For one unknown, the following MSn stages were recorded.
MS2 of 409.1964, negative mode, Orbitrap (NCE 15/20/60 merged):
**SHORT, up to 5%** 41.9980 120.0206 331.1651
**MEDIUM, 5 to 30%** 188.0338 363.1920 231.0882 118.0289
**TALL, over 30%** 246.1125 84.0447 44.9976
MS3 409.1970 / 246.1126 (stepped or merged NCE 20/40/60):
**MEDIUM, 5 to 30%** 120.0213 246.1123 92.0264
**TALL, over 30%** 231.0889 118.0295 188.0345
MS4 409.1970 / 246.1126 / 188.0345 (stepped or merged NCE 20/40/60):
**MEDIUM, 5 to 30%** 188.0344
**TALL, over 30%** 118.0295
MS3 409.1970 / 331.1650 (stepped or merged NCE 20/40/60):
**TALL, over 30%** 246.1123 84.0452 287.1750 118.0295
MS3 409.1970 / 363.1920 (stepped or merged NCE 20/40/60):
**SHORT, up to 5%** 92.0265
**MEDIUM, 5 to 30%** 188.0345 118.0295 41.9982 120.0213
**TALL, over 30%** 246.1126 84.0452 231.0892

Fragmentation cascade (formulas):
C20H29N2O7-, minus C6H13NO4 gives C14H16NO3-, minus C4H10 gives C10H6NO3-
C20H29N2O7-, minus C2H6O3 gives C18H23N2O4-
C20H29N2O7-, minus CH2O2 gives C19H27N2O5-
Precursor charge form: [M+HCOO]-
Formula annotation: C19H28N2O5
SMILES: COC(=O)CCCNC(=O)C(CC(C)C)NC(=O)c1ccc(OC)cc1
